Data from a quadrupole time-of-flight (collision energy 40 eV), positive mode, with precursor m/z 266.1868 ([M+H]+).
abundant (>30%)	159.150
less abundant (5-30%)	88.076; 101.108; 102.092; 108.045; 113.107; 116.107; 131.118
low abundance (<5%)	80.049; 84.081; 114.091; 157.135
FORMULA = C14H23N3O2
SMILES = Cc1cc[nH]c1C(=O)N1CCCN(C(C)CO)CC1
